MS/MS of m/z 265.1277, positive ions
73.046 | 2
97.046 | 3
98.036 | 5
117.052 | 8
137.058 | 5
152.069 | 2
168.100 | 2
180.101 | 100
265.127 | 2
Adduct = [M+H]+
Formula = C10H15F3N4O
Fragments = 180.101 C8H13F3N+; 137.058 C6H8F3+; 117.052 C6H7F2+; 98.036 C3H4N3O+
Groups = tertiary amine, piperidine, trifluoromethyl
Smiles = O=c1nc(CN2CCCC(CC(F)(F)F)C2)[nH][nH]1
Instrument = Bruker timsTOF Pro 2
Collision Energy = 40 eV
Ccs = 155.4
